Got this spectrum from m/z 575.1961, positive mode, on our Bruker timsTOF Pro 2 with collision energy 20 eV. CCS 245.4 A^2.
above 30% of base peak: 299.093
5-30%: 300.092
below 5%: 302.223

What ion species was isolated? [2M+Na]+. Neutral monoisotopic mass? 276.1045. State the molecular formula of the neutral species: C13H16N4OS. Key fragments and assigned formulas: 299.093 C13H16N4NaOS+.
